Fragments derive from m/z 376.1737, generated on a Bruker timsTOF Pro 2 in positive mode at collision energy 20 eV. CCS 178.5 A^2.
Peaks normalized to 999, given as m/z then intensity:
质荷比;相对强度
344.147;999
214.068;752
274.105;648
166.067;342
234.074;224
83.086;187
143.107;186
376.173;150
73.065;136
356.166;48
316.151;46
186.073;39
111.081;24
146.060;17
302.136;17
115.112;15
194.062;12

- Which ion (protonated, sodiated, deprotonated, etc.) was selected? [M+H]+
- Exact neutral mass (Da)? 375.1657
- Give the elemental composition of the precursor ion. C18H25F3NO4+
- Main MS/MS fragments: 356.166 C18H24F2NO4+; 344.147 C17H21F3NO3+; 316.151 C16H21F3NO2+; 274.105 C13H15F3NO2+; 234.074 C10H11F3NO2+; 143.107 C8H15O2+; 83.086 C6H11+; 73.065 C4H9O+
- What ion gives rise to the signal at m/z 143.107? C8H15O2+
- So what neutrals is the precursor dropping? FH (hydrogen fluoride) to 356.166, CH4O (methanol) to 344.147
- Molecular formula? C18H24F3NO4
- What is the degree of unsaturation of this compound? 6
- Groups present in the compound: ester; amide; methoxy; benzene ring; trifluoromethyl
- Any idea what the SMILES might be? COC(=O)C(C)(C)C(C)(C)NC(=O)C(C)Oc1ccccc1C(F)(F)F
